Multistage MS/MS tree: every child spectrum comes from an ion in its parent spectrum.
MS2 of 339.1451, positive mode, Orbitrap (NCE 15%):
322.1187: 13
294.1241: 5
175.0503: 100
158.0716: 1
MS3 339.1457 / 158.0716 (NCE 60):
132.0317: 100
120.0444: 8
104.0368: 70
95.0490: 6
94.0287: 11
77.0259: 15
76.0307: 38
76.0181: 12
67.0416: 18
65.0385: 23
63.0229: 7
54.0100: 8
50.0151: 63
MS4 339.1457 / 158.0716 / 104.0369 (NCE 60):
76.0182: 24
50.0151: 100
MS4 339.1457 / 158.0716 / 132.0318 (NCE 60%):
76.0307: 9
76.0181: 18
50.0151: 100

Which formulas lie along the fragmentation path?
C18H19N4O3+, minus C9H11NO3 gives C9H8N3+, minus C3H4N gives C6H4N2+
So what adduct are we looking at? [M+H]+. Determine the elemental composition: C18H18N4O3. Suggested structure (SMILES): c1cn2ncc(C(=O)NC(Cc3ccccc3)C(N)=O)c2cc1OC.
